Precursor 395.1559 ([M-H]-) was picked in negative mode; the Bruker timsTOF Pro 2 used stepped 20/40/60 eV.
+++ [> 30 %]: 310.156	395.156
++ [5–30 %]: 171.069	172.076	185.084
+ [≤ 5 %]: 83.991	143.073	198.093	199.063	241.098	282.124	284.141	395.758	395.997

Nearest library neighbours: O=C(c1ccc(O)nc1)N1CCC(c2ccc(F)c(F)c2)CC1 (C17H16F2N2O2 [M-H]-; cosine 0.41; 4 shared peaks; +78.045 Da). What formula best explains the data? C21H24N4O2S. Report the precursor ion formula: C21H23N4O2S-. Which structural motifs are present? amide, tertiary amine, benzene ring, pyridine, piperazine, thiazole. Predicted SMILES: Cc1cc(C)c2ncc(C(=O)N3CCN(C(C)c4nccs4)CC3)c(O)c2c1.
